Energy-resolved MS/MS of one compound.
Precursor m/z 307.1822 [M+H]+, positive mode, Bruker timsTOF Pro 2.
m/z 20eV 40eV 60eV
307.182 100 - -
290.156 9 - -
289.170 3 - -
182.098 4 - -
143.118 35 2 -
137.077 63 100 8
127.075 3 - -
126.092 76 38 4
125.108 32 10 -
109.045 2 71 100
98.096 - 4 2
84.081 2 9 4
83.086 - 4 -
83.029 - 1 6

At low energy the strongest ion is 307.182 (C17H24FN2O2+), but at high energy 109.045 (C7H6F+) outgrows it.
1. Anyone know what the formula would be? C17H23FN2O2
2. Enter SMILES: CC(C)(C(=O)NC1CCC(=O)NC1(C)C)c1cccc(F)c1
